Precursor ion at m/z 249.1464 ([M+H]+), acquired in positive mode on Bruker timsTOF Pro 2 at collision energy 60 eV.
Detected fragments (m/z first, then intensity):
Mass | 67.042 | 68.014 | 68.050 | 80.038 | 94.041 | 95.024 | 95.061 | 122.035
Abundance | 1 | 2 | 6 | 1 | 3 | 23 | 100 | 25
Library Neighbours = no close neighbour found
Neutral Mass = 248.1386
Formula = C11H16N6O
Rdbe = 7
Smiles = CN(C)C(=O)c1cn[nH]c1NCc1ccnn1C
Name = N,N-dimethyl-5-{[(1-methyl-1H-pyrazol-5-yl)methyl]amino}-1H-pyrazole-4-carboxamide
